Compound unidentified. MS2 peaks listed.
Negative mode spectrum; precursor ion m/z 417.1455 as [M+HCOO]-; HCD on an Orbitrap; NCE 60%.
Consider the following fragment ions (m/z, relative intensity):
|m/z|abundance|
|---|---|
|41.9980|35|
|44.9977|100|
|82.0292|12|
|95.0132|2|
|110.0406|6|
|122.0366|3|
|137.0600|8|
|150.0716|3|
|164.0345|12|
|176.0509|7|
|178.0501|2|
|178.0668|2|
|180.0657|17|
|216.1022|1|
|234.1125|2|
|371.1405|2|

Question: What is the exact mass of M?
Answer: 372.1485
Question: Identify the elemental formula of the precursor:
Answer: C21H22FN2O6-
Question: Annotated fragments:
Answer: 180.0657 C9H10NO3-, 164.0345 C8H6NO3-, 137.0600 C8H9O2-, 82.0292 C4H4NO-, 41.9980 CNO-
Question: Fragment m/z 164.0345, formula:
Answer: C8H6NO3-
Question: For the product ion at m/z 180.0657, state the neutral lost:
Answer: C12H12FNO3
Question: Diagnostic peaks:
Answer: 41.9980 = cyanate
Question: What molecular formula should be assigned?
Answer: C20H21FN2O4
Question: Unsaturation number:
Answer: 11
Question: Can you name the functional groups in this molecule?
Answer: amide, lactam, methoxy, benzene ring, aryl fluoride
Question: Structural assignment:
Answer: COc1cc(OC)cc(C(=O)NCC2CC(=O)N(c3ccc(F)cc3)C2)c1
